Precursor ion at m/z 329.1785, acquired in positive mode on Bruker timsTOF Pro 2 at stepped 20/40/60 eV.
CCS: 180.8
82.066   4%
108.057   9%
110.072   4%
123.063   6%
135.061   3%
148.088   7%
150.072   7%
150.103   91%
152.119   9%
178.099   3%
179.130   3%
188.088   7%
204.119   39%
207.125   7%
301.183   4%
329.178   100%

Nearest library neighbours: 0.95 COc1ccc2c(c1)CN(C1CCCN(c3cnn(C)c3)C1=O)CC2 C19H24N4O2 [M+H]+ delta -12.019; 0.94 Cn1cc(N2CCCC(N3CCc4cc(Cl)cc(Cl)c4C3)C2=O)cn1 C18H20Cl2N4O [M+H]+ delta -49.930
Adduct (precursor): [M+H]+
Calculate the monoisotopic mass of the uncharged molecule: 328.1699
Formula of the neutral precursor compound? C18H21FN4O
Peak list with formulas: 207.125 C10H15N4O+; 204.119 C13H15FN+; 188.088 C12H11FN+; 150.072 C9H9FN+; 123.063 C8H8F+
Present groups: lactam; tertiary amine; benzene ring; pyrazole; aryl fluoride
Structure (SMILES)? Cn1cc(N2CCCC(N3CCc4cc(F)ccc4C3)C2=O)cn1
